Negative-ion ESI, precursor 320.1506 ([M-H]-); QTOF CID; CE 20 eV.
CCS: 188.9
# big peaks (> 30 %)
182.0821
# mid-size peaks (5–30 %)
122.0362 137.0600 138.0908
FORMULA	C17H23NO5
SMILES	COc1cc(C)ccc1OCCC(=O)N1CCCC(C(=O)O)C1
